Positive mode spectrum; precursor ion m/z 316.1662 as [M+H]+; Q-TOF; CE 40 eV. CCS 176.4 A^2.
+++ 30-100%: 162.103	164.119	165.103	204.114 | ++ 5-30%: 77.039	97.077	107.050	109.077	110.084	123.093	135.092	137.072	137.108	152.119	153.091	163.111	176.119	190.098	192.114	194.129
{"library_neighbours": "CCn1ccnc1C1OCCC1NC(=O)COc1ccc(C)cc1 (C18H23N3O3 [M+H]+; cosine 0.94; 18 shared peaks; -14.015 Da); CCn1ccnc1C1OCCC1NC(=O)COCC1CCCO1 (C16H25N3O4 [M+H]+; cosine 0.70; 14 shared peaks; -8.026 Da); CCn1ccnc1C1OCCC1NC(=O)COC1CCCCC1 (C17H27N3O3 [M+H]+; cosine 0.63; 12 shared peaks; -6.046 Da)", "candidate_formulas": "C11H27Cl2N5O (-1.1 ppm), C17H21N3O3 (+2.0 ppm), C11H23F2N3O5 (-5.2 ppm); 34 CHNOPSFCl formulas within 10 ppm", "formula": "C17H21N3O3", "smiles": "CCn1ccnc1C1OCCC1NC(=O)COc1ccccc1"}
